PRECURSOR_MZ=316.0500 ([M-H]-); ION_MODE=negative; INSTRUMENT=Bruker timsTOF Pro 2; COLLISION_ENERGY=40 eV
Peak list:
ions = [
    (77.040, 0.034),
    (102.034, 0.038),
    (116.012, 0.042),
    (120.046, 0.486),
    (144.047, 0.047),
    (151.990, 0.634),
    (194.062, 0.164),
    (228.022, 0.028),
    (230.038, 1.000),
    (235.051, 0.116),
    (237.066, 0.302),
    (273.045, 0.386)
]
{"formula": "C15H12ClN3O3", "smiles": "NC(=O)c1cccc(C(=O)Nc2ccc(Cl)c(C(N)=O)c2)c1"}
